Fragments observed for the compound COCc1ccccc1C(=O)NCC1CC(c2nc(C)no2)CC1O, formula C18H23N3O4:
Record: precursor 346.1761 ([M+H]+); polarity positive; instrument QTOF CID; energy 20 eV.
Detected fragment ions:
strong (>30%): 149.0606 314.1503
medium (5-30%): 296.1403 346.1757
weak (<5%): 146.0622
CCS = 187.7
